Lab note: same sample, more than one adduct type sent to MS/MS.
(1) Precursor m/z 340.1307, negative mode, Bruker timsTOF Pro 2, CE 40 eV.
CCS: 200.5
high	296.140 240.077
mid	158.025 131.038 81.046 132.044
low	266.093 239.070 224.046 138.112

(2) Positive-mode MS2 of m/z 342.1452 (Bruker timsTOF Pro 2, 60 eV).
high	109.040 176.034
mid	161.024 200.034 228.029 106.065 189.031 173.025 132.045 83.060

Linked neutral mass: 341.1380 from 340.1307 as [M-H]-, 341.1379 from 342.1452 as [M+H]+
Question: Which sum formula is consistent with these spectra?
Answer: C18H19N3O4
Question: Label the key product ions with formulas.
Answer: from the [M+H]+ precursor, 176.034 C9H6NO3+; 173.025 C10H5O3+; 161.024 C9H5O3+; 109.040 C5H5N2O+; 106.065 C7H8N+
Question: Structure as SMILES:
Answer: Cc1nn(C(C)(C)C)cc1C(=O)Nc1ccc2oc(C(=O)O)cc2c1
Question: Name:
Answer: 5-(1-tert-butyl-3-methyl-1H-pyrazole-4-amido)-1-benzofuran-2-carboxylic acid
